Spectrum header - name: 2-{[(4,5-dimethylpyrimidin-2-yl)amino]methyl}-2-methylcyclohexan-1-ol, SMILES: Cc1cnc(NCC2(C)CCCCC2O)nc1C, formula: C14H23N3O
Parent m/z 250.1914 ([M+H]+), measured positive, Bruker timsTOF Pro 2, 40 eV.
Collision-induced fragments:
80.050 3 C5H6N+
94.066 4 C6H8N+
107.061 11 C6H7N2+
109.076 2 C6H9N2+
109.102 2 C8H13+
124.087 22 C6H10N3+
136.087 100 C7H10N3+
164.119 3 C9H14N3+
CCS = 159.9
